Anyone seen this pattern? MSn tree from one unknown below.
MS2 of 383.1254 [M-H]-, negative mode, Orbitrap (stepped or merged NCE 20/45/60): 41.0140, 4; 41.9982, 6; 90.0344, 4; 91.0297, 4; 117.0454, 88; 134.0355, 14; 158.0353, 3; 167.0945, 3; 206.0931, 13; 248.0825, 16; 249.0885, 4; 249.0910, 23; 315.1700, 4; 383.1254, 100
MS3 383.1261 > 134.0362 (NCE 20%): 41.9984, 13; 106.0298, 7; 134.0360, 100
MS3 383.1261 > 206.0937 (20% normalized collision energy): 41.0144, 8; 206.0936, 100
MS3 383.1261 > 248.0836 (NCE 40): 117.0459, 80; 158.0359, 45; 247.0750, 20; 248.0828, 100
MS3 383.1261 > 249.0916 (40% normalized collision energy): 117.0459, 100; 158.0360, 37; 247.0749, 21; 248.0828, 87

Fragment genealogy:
C21H15N6O2- -(C15H11N3O)-> C6H4N3O-
C21H15N6O2- -(C6H5N3O)-> C15H10N3O-
Q: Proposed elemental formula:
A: C21H16N6O2
Q: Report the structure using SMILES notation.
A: O=C(Nc1cccc(Cn2nc3ccccn3c2=O)c1)c1ccc2cncn2c1
